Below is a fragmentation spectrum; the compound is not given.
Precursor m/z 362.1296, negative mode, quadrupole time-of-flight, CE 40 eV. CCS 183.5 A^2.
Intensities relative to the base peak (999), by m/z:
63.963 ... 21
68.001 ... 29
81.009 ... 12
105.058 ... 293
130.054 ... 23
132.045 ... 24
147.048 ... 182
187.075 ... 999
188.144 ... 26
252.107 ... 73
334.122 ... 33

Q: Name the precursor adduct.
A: [M-H]-
Q: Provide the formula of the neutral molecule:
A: C16H21N5O3S
Q: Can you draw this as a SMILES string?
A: O=C(Cn1cnnn1)Nc1cccc(CS(=O)(=O)C2CCCCC2)c1
